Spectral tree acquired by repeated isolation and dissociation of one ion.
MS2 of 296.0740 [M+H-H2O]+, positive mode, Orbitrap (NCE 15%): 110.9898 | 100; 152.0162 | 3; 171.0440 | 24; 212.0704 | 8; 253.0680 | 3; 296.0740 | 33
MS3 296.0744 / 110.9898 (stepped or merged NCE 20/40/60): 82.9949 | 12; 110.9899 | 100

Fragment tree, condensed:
C17H14NO2S+, minus C12H11NO gives C5H3OS+
{"formula": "C17H15NO3S", "smiles": "O=C(NCC(O)c1ccc(-c2ccco2)cc1)c1cccs1"}
